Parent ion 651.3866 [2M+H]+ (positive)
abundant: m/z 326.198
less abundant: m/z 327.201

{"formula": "C18H23N5O", "rdbe": "10", "instrument": "Bruker timsTOF Pro 2", "collision_energy": "40 eV", "ccs": "262.5"}
